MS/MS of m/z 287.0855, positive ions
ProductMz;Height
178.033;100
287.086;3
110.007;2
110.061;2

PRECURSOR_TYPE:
[M+H]+
Molecular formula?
C15H14N2O2S
Precursor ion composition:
C15H15N2O2S+
Putative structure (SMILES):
Cc1ccn(Cc2nc(-c3cccs3)oc2C)c(=O)c1
Instrument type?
Bruker timsTOF Pro 2
Collision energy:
20 eV
Collision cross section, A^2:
164.1
